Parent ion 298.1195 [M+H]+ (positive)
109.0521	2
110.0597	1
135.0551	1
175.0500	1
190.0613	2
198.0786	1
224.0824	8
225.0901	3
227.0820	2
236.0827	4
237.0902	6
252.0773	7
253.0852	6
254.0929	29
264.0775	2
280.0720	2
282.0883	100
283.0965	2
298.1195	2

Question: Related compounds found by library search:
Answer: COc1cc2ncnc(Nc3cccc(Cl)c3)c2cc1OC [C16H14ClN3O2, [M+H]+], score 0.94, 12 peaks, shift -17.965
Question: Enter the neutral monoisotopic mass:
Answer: 297.1113
Question: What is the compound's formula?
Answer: C16H15N3O3
Question: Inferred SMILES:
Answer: COc1cc2ncnc(Nc3ccc(O)cc3)c2cc1OC
Question: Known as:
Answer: JANEX-1
Question: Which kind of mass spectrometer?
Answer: Orbitrap ID-X
Question: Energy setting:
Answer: 60% (normalized)
